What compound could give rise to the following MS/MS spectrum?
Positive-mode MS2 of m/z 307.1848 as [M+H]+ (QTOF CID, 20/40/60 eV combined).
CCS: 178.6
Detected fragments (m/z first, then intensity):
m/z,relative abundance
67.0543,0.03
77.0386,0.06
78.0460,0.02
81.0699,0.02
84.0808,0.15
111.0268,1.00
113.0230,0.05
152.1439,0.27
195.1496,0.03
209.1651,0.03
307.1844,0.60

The [M+H]+ assignment implies a neutral mass of 307.1848 - 1.0073 = 306.1775 Da.
formula_candidates=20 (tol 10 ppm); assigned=C17H26N2OS; error=+3.1 ppm; rdbe=6
Breaking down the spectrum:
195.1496 C11H19N2O+, loss of C6H8S
152.1439 C10H18N+, loss of C7H9NOS
111.0268 C6H7S+, loss of C11H20N2O
84.0808 C5H10N+, loss of C12H17NOS
77.0386 C6H5+, loss of C11H22N2OS
Fragment-to-structure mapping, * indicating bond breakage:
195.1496 *NC(=O)CN1CCCC1C1CCCC1
152.1439 *CN1CCCC1C1CCCC1
111.0268 *Cc1sccc1C
84.0808 *CN1CCCC1*
Thus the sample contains 2-(2-cyclopentylpyrrolidin-1-yl)-N-[(3-methylthiophen-2-yl)methyl]acetamide (C17H26N2OS), drawn as Cc1ccsc1CNC(=O)CN1CCCC1C1CCCC1.
